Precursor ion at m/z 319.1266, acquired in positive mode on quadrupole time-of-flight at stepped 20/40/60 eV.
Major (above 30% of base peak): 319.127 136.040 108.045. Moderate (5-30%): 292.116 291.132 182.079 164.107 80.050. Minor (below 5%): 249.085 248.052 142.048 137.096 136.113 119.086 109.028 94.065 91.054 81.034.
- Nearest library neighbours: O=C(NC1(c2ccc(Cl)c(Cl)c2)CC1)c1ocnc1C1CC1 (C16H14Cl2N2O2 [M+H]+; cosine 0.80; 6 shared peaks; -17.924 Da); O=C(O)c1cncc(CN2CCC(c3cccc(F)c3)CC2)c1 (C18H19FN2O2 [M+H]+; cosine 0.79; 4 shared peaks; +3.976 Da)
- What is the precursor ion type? [M+H]+
- What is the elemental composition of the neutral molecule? C14H17F3N2O3
- Formula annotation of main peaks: 291.132 C13H18F3N2O2+; 136.040 C7H6NO2+; 80.050 C5H6N+
- Groups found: amide; morpholine; trifluoromethyl
- Canonical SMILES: O=C(c1ocnc1C1CC1)N1CC(C(F)(F)F)OC(C)(C)C1
